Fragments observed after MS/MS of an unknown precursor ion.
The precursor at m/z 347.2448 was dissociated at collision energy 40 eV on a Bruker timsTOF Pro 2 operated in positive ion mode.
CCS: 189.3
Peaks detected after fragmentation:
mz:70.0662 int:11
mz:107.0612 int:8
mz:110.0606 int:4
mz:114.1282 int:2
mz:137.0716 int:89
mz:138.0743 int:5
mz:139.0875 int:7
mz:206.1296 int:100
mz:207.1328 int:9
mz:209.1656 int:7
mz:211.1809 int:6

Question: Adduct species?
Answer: [M+H]+
Question: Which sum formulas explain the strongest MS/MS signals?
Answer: 211.1809 C12H23N2O+; 209.1656 C12H21N2O+; 206.1296 C11H16N3O+; 139.0875 C7H11N2O+; 137.0716 C7H9N2O+; 110.0606 C6H8NO+; 107.0612 C6H7N2+; 70.0662 C4H8N+
Question: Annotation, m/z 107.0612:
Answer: C6H7N2+
Question: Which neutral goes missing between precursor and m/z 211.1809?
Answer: C7H8N2O
Question: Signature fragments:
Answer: 70.0662 = pyrrolinium (proline/pyrrolidine immonium)
Question: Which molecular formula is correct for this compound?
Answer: C19H30N4O2
Question: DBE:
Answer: 7
Question: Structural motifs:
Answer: amide; tertiary amine; pyrrolidine; pyrazole
Question: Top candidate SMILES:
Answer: O=C(NCC1CCCCC1)C1CCCN1Cc1n[nH]c2c1COCC2
